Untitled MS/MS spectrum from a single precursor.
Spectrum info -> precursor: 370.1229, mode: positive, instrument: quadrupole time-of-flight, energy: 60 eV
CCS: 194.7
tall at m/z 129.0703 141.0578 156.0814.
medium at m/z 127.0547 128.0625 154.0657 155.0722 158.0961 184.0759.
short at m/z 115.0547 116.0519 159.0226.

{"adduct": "[M+H]+", "formula": "C19H19N3O3S", "smiles": "CCOC(=O)c1sc(NC(=O)c2cc3cc(C)ccc3nc2C)nc1C"}
